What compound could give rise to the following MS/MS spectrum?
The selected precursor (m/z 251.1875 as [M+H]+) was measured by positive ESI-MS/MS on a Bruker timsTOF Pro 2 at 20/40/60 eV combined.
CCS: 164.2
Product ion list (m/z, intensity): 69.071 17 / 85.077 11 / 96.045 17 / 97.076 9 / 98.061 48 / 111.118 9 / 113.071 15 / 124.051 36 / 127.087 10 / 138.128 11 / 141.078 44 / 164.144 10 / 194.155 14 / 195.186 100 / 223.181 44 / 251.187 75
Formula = C13H22N4O
Smiles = Cc1c(C(=O)NCC2CCCC2(C)C)nnn1C
